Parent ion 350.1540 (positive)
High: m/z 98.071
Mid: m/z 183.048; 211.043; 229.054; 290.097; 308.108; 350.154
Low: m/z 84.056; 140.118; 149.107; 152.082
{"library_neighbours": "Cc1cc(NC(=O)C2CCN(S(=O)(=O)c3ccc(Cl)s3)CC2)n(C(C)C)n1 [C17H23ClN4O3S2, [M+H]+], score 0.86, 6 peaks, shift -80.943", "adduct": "[M+H]+", "formula": "C17H23N3O3S", "fragments": "308.108 C14H18N3O3S+, 290.097 C14H16N3O2S+, 211.043 C10H11O3S+, 183.048 C9H11O2S+, 98.071 C4H8N3+", "smiles": "Cc1cc(NC(=O)CCCS(=O)(=O)c2ccccc2)n(C(C)C)n1", "instrument": "Orbitrap ID-X", "collision_energy": "NCE 30%"}
